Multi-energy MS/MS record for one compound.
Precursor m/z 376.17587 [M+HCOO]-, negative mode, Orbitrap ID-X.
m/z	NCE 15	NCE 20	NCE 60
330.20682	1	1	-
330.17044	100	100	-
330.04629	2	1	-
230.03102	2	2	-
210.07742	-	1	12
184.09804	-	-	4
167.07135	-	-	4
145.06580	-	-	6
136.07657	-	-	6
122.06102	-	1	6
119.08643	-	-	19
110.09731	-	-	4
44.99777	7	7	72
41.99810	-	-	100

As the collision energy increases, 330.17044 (C19H24NO4-) gives way to 41.99810 (CNO-) as the dominant ion.
1. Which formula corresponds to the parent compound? C19H25NO4
2. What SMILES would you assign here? c1(CC)ccccc1CC(=O)NC1CCOC2(C1)CC(C(=O)O)C2
